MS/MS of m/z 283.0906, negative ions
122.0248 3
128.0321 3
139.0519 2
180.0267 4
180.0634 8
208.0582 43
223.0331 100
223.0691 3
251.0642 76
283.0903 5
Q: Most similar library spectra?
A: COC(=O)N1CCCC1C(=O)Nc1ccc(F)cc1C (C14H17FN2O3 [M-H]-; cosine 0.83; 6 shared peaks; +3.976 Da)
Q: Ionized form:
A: [M-H]-
Q: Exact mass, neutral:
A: 284.0972
Q: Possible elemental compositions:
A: C15H18ClFO2 (-0.2 ppm), C13H14F2N2O3 (+2.2 ppm), C7H15F2N6O2P (+5.8 ppm), C10H18F2N2O3S (-9.7 ppm); 30 CHNOPSFCl formulas within 10 ppm
Q: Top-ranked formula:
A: C13H14F2N2O3
Q: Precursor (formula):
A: C13H13F2N2O3-
Q: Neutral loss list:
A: CH4O (methanol) to 251.0642
Q: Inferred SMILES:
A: COC(=O)N1CCCC1C(=O)Nc1ccc(F)c(F)c1
Q: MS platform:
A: Bruker timsTOF Pro 2
Q: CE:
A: 20 eV
Q: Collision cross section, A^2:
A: 161.0
